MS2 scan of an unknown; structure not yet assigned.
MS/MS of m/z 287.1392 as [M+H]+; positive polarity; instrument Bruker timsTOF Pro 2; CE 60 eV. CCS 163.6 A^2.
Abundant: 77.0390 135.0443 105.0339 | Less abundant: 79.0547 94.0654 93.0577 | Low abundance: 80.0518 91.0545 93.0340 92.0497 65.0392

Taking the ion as [M+H]+, the neutral mass is 287.1392 - 1.0073 = 286.1319 Da.
10 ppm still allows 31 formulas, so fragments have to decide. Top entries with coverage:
C16H18N2O3 +0.6 ppm, 98%
C9H18N8OS -1.8 ppm, 100%
C13H19FN2O4 -3.4 ppm, 100%
C9H15FN8O2 +6.0 ppm, 100%
Tied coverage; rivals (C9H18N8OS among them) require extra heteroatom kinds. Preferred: C16H18N2O3, +0.6 ppm, RDBE 9.
Peak-by-peak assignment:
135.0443 C8H7O2+, loss of C8H12N2O
105.0339 C7H5O+, loss of C9H14N2O2
94.0654 C6H8N+, loss of C10H11NO3
79.0547 C6H7+, loss of C10H12N2O3
77.0390 C6H5+, loss of C10H14N2O3; phenyl
Fragment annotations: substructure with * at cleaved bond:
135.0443 *Cc1cccc2c1OCO2
94.0654 *Cc1cccnc1
The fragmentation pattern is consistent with OCCN(Cc1cccnc1)Cc1cccc2c1OCO2, formula C16H18N2O3.
